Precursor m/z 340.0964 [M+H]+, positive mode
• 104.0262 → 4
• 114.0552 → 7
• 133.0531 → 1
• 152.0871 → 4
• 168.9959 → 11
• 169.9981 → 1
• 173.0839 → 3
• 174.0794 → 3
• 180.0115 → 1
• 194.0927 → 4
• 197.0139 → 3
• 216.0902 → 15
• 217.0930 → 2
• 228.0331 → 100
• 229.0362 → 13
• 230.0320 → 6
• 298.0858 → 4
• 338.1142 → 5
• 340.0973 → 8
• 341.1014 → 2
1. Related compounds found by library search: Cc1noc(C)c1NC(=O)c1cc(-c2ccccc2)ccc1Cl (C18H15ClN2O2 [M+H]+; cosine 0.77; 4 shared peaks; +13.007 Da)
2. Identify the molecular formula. C14H17N3O5S
3. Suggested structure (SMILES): CON(C)S(=O)(=O)c1cccc(C(=O)Nc2c(C)noc2C)c1
4. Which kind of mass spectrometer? Bruker timsTOF Pro 2
5. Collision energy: 20 eV
6. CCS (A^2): 185.4
